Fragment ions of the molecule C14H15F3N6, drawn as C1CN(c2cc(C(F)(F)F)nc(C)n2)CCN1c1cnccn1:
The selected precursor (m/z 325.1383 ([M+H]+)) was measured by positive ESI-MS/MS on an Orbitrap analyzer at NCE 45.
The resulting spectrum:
strong (>30%): 148.087 204.074
medium (5-30%): 122.071 149.082 177.063 202.078 325.138
weak (<5%): 97.039 143.041 163.047 230.090
